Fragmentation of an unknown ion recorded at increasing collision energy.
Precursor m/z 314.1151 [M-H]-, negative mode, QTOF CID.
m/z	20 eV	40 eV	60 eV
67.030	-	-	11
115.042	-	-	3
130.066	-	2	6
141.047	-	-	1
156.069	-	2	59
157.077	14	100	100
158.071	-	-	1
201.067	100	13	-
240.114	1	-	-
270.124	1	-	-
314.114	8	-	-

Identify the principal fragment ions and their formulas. 157.077 C10H9N2-; 156.069 C10H8N2-; 67.030 C3H3N2-. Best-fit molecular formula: C16H17N3O4. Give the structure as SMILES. O=C(c1ccc(-n2cccn2)c(C)c1)N1CCOCC1C(=O)O.
